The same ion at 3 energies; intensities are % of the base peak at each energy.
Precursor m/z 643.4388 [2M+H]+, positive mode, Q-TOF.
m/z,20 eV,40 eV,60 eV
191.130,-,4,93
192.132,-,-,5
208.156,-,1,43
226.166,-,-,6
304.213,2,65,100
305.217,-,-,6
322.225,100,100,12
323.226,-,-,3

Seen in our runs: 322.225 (C16H28N5O2+) tops the low-energy scan, 304.213 (C16H26N5O+) tops the high-energy scan.
1. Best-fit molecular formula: C16H27N5O2
2. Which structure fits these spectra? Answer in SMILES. CC1CC(C(=O)NCC2CC(c3nnc(N(C)C)[nH]3)CC2O)C1
